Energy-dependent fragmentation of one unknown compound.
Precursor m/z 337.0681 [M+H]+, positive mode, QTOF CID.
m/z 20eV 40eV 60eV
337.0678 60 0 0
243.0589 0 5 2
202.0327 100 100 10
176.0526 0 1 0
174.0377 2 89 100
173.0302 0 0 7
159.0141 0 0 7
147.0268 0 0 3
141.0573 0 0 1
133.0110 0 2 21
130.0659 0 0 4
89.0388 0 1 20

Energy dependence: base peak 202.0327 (C11H8NOS+) at low CE -> 174.0377 (C10H8NS+) at high CE.
Identify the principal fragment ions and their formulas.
202.0327 C11H8NOS+; 174.0377 C10H8NS+; 89.0388 C7H5+
Suggest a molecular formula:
C15H16N2O3S2
Molecular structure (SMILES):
Cc1nc(-c2cccc(C(=O)NC3CCS(=O)(=O)C3)c2)cs1
Which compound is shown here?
N-(1,1-dioxo-1lambda6-thiolan-3-yl)-3-(2-methyl-1,3-thiazol-4-yl)benzamide
